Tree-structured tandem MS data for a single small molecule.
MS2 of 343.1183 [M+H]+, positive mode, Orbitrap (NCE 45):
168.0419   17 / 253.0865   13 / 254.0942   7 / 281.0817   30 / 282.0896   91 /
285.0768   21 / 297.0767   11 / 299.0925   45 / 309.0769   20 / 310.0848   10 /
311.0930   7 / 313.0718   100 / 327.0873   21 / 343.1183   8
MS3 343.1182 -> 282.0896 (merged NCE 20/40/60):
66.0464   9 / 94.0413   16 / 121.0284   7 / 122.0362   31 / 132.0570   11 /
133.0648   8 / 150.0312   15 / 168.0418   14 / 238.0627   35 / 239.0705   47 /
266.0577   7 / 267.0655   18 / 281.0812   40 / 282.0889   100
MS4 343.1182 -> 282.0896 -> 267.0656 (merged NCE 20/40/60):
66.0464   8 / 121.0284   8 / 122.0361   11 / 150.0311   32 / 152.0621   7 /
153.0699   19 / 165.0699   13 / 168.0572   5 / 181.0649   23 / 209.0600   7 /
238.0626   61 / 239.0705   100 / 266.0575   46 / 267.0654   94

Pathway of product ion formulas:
C19H19O6+ -(C2H5O2)-> C17H14O4+ -(CH3)-> C16H11O4+
Which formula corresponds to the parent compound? C19H18O6
Structure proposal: COc1ccc(-c2cc(=O)c3c(OC)c(OC)c(OC)cc3o2)cc1
Identified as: Scutellarein tetramethyl ether
Which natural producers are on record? Orthosiphon grandiflorus, Orthosiphon aristatus, Citrus reticulata, Citrus deliciosa and others
